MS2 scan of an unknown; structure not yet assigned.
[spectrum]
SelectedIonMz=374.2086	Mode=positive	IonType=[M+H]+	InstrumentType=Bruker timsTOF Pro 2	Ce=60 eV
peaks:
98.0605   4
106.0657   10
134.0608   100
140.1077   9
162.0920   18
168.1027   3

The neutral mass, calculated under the [M+H]+ assumption, is 374.2086 - 1.0073 = 373.2013 Da.
Exam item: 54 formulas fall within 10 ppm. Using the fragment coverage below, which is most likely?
C17H28FN3O5 +0.1 ppm, 100%
C13H27N9O2S +1.3 ppm, 100%
C20H27N3O4 +3.1 ppm, 100%
Coverage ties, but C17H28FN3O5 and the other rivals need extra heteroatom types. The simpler C20H27N3O4 is right (+3.1 ppm; RDBE 9).
How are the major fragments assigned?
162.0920 C10H12NO+, loss of C10H16N2O3
140.1077 C8H14NO+, loss of C12H14N2O3
134.0608 C8H8NO+, loss of C12H20N2O3
106.0657 C7H8N+, loss of C13H20N2O4
98.0605 C5H8NO+, loss of C15H20N2O3
Fragment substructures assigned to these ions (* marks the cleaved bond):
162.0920 *C1CCCOC1c1ccncc1
140.1077 *CCC(*)C(=O)N1CCCC1
134.0608 *CCOC(*)c1ccncc1
98.0605 *C(=O)N1CCCC1
Everything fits O=C(NC1CCCOC1c1ccncc1)C1CCC(C(=O)N2CCCC2)O1, a C20H27N3O4 molecule.
